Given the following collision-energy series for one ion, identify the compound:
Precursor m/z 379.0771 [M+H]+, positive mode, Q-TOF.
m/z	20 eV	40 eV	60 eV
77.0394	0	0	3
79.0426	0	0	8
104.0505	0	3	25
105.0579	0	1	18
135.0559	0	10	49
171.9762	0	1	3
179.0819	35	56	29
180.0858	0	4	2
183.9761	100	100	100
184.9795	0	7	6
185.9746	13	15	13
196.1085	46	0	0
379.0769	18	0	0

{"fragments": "196.1085 C9H14N3O2+; 183.9761 C7H7BrN+; 179.0819 C9H11N2O2+; 135.0559 C7H7N2O+; 105.0579 C7H7N+; 104.0505 C7H6N+", "formula": "C16H19BrN4O2", "name": "rac-(5R,7S)-N-[2-(3-bromopyridin-4-yl)ethyl]-5,7-dimethyl-1H,4H,5H,7H-pyrano[3,4-c]pyrazole-3-carboxamide", "smiles": "CC1Cc2c(C(=O)NCCc3ccncc3Br)n[nH]c2C(C)O1"}
